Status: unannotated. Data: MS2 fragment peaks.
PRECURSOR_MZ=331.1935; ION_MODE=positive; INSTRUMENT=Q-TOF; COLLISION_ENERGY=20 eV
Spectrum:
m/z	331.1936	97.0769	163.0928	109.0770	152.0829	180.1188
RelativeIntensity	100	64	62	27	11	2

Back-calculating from [M+H]+, 331.1935 - 1.0073 yields a neutral mass of 330.1862 Da.
formula_candidates=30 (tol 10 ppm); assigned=C18H23FN4O; error=+1.9 ppm; rdbe=9
Here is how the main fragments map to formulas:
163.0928 C11H12F+, loss of C7H12N4O
152.0829 C7H10N3O+, loss of C11H14FN
97.0769 C5H9N2+, loss of C13H15FN2O
Best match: Cc1cc(C(NC(=O)NCc2cnn(C)c2C)C2CC2)ccc1F [C18H23FN4O]
